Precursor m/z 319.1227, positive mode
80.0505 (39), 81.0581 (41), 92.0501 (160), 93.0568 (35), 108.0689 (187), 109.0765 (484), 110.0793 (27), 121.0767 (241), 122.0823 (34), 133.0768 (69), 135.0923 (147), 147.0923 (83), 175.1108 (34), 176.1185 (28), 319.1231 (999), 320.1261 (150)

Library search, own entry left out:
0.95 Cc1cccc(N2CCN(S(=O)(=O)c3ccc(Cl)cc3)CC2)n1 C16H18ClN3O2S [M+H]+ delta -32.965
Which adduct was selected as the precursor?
[M+H]+
Which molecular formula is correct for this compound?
C15H18N4O2S
Formula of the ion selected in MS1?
C15H19N4O2S+
Peak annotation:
121.0767 C7H9N2+, 109.0765 C6H9N2+, 108.0689 C6H8N2+
In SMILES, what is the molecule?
Cc1cccc(N2CCN(S(=O)(=O)c3cccnc3)CC2)n1
Instrument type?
Bruker timsTOF Pro 2
Energy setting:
stepped 20/40/60 eV
Collision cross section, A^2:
169.3
